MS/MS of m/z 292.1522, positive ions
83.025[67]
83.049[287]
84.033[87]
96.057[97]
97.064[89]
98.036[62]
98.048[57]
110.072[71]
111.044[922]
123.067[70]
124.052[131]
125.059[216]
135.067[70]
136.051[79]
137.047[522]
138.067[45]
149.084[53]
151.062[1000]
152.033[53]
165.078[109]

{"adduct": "[M+H]+", "neutral_mass": "291.1444", "candidate_formulas": "C12H17N7O2 (+1.9 ppm), C12H25N3OS2 (+3.5 ppm), C13H26NO2PS (+9.4 ppm), C9H21N7O2S (-9.7 ppm); 20 CHNOPSFCl formulas within 10 ppm", "formula": "C12H17N7O2", "smiles": "COc1c(N)ncnc1N1CCOC(c2nc(C)n[nH]2)C1", "name": "5-methoxy-6-[2-(3-methyl-1H-1,2,4-triazol-5-yl)morpholin-4-yl]pyrimidin-4-amine", "instrument": "Bruker timsTOF Pro 2", "collision_energy": "60 eV", "ccs": "164.4"}
